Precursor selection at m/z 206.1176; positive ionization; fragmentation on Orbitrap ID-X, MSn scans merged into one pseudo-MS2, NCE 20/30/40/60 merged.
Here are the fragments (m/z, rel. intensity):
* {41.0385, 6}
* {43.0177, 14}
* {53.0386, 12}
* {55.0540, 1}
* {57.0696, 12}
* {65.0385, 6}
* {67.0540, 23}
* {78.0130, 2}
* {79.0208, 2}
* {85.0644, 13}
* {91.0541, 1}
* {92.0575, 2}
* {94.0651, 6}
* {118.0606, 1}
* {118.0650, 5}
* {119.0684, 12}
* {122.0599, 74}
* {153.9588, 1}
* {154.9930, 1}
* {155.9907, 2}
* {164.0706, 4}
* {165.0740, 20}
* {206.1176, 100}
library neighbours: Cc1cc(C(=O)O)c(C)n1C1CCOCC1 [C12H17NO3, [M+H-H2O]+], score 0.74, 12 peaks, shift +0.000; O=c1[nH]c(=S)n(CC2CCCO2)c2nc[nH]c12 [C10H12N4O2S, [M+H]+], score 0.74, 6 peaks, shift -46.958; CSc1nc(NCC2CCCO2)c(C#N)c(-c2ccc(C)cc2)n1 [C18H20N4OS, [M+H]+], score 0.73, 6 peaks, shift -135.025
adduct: [M+H-H2O]+
formula: C12H17NO3
fragments: 122.0599 C7H8NO+; 85.0644 C5H9O+; 67.0540 C5H7+; 57.0696 C4H9+; 43.0177 C2H3O+
smiles: O=C(O)c1cc(C)n(C2CCCOC2)c1C
